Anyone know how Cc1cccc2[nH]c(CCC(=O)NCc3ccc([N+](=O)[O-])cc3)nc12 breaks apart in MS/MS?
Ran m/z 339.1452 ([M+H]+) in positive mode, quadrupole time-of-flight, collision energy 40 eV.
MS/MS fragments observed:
large [over 30%]:
187.0871 [C11H11N2O+]	145.0764 [C9H9N2+]
medium [5 to 30%]:
159.0920 [C10H11N2+]	78.0473 [C6H6+]
small [up to 5%]:
106.0418	136.0392 [C7H6NO2+]	158.0849 [C10H10N2+]	186.0796 [C11H10N2O+]
CCS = 186.9
